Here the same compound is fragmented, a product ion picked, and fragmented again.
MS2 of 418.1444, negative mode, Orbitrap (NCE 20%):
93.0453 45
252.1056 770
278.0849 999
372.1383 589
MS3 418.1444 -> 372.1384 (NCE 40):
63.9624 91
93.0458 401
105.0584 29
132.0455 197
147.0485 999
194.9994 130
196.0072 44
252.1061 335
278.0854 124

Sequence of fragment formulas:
C20H24N3O5S- -(CH2O2)-> C19H22N3O3S-
Question: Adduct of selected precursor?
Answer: [M+HCOO]-
Question: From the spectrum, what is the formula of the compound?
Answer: C19H23N3O3S
Question: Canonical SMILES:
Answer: O=C(Nc1cccnc1)Nc1cccc(CS(=O)(=O)C2CCCCC2)c1
